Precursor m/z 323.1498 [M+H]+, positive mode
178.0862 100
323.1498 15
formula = C18H18N4O2
fragments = 178.0862 C10H12NO2+
smiles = COc1ccc(C(=O)NCCn2ccnc2-c2cccnc2)cc1
instrument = Orbitrap ID-X
collision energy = NCE 15%
